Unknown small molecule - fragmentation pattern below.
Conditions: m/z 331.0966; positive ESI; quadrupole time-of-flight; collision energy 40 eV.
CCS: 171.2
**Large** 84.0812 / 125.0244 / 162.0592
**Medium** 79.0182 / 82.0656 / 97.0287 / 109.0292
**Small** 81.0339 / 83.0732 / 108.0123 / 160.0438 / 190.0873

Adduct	[M+H]+
Precursor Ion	C13H19N2O6S+
Fragments	162.0592 C6H12NO2S+; 125.0244 C6H5O3+; 109.0292 C6H5O2+; 97.0287 C5H5O2+; 84.0812 C5H10N+; 82.0656 C5H8N+; 79.0182 C5H3O+
Formula	C13H18N2O6S
Smiles	CS(=O)(=O)N1CCCCC1C(=O)NCc1ccc(C(=O)O)o1
Name	5-{[(1-methanesulfonylpiperidin-2-yl)formamido]methyl}furan-2-carboxylic acid
